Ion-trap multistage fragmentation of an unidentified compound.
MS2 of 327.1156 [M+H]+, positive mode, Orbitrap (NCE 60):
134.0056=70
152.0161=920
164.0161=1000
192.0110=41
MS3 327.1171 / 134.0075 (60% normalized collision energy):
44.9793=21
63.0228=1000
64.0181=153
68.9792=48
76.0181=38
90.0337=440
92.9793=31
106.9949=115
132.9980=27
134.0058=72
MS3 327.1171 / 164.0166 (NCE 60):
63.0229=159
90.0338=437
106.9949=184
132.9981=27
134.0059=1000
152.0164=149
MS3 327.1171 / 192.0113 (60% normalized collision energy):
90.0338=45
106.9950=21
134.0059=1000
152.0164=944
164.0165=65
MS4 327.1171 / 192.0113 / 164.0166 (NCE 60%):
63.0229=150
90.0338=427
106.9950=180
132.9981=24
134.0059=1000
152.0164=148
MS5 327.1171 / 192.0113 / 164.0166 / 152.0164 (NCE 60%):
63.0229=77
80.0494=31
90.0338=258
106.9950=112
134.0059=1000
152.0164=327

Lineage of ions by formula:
C18H19N2O2S+, minus C10H13NO gives C8H6NOS+
C18H19N2O2S+, minus C9H13N gives C9H6NO2S+, minus CO gives C8H6NOS+, minus C gives C7H6NOS+
{"formula": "C18H18N2O2S", "smiles": "O=C(Cn1ccc2sccc2c1=O)Nc1cccc(C(C)C)c1", "name": "2-{4-OXO-4H,5H-THIENO[3,2-C]PYRIDIN-5-YL}-N-[3-(PROPAN-2-YL)PHENYL]ACETAMIDE"}
